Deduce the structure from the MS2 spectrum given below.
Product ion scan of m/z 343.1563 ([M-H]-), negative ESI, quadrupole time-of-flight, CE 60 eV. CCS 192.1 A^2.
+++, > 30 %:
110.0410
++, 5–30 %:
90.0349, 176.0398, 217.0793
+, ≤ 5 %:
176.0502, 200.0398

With [M-H]- as the ion type, we get M = 343.1563 + 1.0073 = 344.1636.
Formula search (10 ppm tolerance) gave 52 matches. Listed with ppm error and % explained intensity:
C11H18F2N10O +0.8 ppm, 100%
C18H21FN4O2 -3.7 ppm, 100%
C14H17FN10 +4.1 ppm, 100%
Coverage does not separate C18H21FN4O2 from C14H17FN10; the formula is C18H21FN4O2 (-3.7 ppm, RDBE 10).
Which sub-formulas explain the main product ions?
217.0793 C12H10FN2O-, loss of C6H10N2O
200.0398 C11H5FN2O-, loss of C7H15N2O
176.0398 C9H5FN2O-, loss of C9H15N2O
110.0410 C6H5FN-, loss of C12H15N3O2
90.0349 C6H4N-, loss of C12H16FN3O2
Annotation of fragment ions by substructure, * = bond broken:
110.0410 *Nc1ccc(F)cc1*
Spectrum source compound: n1(CCCNC(=O)c2cc(F)ccc2NC(=O)C2CC2C)ccnc1, C18H21FN4O2.
